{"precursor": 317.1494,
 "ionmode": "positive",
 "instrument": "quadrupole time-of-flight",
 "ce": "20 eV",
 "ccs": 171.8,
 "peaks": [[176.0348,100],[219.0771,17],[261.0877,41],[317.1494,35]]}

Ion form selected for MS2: [M+H]+. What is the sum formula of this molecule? C17H20N2O4. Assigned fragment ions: 261.0877 C13H13N2O4+; 219.0771 C11H11N2O3+; 176.0348 C9H6NO3+. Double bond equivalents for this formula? 9. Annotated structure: Cn1c(=O)oc2c(C(=O)N3CCOCC3CC3CC3)cccc21.
